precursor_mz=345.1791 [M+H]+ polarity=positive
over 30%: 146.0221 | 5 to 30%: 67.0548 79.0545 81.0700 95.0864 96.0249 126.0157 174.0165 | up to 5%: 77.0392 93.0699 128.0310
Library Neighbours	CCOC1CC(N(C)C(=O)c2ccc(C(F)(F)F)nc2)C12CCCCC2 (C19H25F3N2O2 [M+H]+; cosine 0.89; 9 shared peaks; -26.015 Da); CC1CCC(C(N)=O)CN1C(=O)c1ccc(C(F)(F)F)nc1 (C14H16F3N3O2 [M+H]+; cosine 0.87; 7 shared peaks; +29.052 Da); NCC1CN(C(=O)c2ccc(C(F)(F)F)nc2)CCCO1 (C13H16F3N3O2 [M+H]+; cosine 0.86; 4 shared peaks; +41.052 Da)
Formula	C17H23F3N2O2
Rdbe	6
Smiles	O=C(NCC(CO)CC1CCCCC1)c1ccc(C(F)(F)F)nc1
Instrument	Bruker timsTOF Pro 2
Collision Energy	60 eV
Ccs	188.1
